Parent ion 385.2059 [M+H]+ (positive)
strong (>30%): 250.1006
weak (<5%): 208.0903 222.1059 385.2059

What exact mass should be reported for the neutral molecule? 384.1984. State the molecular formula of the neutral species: C21H28N4OS. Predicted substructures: amide, thioether, benzene ring, piperidine. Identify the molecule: N-(2-ethyl-6-methylphenyl)-2-((3-(3-methylpiperidin-1-yl)pyrazin-2-yl)thio)acetamide. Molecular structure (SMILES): CCc1cccc(C)c1NC(=O)CSc1nccnc1N1CCCC(C)C1. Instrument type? Orbitrap ID-X. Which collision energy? NCE 20.
